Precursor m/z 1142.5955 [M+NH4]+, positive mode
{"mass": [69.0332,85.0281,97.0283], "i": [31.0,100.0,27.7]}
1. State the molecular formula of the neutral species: C53H88O25
2. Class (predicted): Steroids and steroid derivatives / Steroidal glycosides
3. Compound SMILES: COC1CC(OC2CCC3(C)C(=CCC4C3CCC3(C)C(C(C)O)CCC43O)C2)OC(C)C1OC1OC(C)C(OC2OC(COC3OC(COC4OC(CO)C(O)C(O)C4O)C(O)C(O)C3O)C(O)C(O)C2O)C(OC)C1O
4. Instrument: Orbitrap ID-X
5. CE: NCE 60%
